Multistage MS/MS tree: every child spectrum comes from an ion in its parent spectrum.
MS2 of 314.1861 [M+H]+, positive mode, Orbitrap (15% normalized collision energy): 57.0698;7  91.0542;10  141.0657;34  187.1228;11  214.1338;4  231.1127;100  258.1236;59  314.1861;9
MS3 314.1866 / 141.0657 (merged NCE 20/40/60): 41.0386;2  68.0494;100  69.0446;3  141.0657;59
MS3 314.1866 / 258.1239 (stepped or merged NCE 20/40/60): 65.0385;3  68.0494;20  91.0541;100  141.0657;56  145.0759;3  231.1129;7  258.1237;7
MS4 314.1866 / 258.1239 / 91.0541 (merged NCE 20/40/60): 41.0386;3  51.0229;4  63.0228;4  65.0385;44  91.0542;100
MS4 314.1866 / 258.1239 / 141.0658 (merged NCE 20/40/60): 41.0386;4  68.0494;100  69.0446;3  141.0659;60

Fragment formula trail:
C18H24N3O2+, minus C4H8 gives C14H16N3O2+, minus C7H9N3O2 gives C7H7+
{"formula": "C18H23N3O2", "smiles": "CC(C)(C)OC(=O)N1CC2CC1C(C#N)N2Cc1ccccc1"}
